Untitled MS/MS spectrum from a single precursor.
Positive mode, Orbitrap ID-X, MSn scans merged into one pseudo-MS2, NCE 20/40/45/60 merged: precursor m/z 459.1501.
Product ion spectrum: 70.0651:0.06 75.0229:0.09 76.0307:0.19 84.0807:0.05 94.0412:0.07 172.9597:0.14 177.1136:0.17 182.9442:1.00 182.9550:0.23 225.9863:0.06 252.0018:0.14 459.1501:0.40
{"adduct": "[M+H]+", "formula": "C21H27BrN6O", "groups": "amide, tertiary amine, benzene ring, piperazine, pyrimidine, aryl bromide", "smiles": "Cc1cc(N2CCN(C)CC2)nc(N2CCN(C(=O)c3ccc(Br)cc3)CC2)n1"}
